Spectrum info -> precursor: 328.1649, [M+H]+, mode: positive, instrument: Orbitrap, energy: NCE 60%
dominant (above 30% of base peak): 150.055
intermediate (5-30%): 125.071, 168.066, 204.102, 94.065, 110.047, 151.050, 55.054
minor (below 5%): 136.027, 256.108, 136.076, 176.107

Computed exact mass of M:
327.1583
Precursor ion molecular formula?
C18H22N3O3+
Molecular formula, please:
C18H21N3O3
Double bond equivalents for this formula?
10
Write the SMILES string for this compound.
COc1ccc(NC(=O)c2c(C)cc(C)n(CC3CC3)c2=O)cn1
